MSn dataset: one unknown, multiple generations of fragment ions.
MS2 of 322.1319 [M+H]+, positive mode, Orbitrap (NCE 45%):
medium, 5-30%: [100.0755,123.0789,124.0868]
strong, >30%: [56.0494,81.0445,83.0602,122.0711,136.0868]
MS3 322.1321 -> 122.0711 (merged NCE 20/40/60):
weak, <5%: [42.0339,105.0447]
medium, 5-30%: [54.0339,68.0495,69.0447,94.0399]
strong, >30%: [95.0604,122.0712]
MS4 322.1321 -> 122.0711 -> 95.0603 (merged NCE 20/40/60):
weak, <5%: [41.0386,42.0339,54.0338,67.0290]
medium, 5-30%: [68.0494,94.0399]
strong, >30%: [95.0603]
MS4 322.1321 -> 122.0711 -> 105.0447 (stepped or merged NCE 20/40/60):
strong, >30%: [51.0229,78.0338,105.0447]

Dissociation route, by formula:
C16H21ClN3O2+ -(C10H13ClO2)-> C6H8N3+ -(CHN)-> C5H7N2+
C16H21ClN3O2+ -(C10H13ClO2)-> C6H8N3+ -(H3N)-> C6H5N2+
{"formula": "C16H20ClN3O2", "smiles": "Cc1ccc(Cl)c(OCC(O)CN2CCn3cncc3C2)c1"}
